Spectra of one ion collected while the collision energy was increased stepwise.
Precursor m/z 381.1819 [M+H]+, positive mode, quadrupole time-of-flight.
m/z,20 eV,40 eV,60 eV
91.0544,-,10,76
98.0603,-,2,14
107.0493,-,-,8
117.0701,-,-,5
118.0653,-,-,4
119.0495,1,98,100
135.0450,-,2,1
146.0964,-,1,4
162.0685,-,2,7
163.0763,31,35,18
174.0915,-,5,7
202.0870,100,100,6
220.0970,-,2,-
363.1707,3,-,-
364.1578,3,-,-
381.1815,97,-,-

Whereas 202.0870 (C12H12NO2+) is the most intense fragment under gentle conditions, 119.0495 (C8H7O+) prevails under harsh ones.
1. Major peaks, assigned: 202.0870 C12H12NO2+, 163.0763 C10H11O2+, 119.0495 C8H7O+, 98.0603 C5H8NO+, 91.0544 C7H7+
2. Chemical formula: C22H24N2O4
3. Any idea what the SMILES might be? c1(CN2CCCC2=O)cccc(C(=O)NCCc2ccc3c(c2)OCCO3)c1
